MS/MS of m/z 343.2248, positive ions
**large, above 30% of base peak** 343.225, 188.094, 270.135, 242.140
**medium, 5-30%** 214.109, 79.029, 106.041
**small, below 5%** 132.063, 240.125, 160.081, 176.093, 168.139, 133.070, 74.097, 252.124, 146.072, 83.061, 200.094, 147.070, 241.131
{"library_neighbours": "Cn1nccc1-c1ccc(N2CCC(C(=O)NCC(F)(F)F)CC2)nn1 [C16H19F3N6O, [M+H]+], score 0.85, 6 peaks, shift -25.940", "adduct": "[M+H]+", "formula": "C18H26N6O", "fragments": "270.135 C14H16N5O+; 242.140 C13H16N5+; 214.109 C11H12N5+; 188.094 C9H10N5+; 79.029 C4H3N2+", "neutral_losses": "C4H11N (diethylamine) to 270.135", "rdbe": "9", "groups": "amide; piperidine; pyrazole", "smiles": "CCN(CC)C(=O)C1CCN(c2ccc(-n3ccc(C)n3)nn2)CC1", "name": "N,N-diethyl-1-[6-(3-methyl-1H-pyrazol-1-yl)pyridazin-3-yl]piperidine-4-carboxamide", "instrument": "Bruker timsTOF Pro 2", "collision_energy": "20/40/60 eV combined", "ccs": "187.7"}
